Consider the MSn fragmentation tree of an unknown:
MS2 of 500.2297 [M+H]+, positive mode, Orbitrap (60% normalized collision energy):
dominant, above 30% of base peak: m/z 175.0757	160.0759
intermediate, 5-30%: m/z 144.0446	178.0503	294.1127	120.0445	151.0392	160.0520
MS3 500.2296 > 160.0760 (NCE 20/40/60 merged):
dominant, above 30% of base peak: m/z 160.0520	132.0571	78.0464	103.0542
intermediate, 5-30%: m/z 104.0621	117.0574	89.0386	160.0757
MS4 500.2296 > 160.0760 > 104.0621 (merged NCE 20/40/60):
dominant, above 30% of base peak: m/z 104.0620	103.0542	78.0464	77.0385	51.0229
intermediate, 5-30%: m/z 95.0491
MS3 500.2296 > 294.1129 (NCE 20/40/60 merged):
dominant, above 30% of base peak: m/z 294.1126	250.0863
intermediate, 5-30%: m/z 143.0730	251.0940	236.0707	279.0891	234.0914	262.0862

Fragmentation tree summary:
C28H30N5O4+ -(C18H20N4O3)-> C10H10NO+ -(C2H2NO)-> C8H8+
C28H30N5O4+ -(C10H14N4O)-> C18H16NO3+
1. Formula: C28H29N5O4
2. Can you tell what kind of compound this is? Organoheterocyclic compounds > Diazinanes > Piperazines
3. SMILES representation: COc1cccc2c1OC1(C)CC2NC(=O)N1c1cccc(C(=O)N2CCN(c3ccccn3)CC2)c1
